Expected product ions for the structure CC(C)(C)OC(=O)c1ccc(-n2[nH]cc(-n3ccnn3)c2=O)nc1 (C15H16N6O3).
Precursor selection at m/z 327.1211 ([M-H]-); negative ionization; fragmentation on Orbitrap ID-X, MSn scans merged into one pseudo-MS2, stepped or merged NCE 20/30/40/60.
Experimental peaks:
41.998 9%, 93.046 9%, 95.025 5%, 106.017 9%, 117.046 7%, 122.036 18%, 170.049 15%, 171.056 8%, 171.068 12%, 199.062 10%, 215.057 7%, 243.052 31%, 271.058 21%, 271.119 13%, 299.114 6%, 327.120 100%
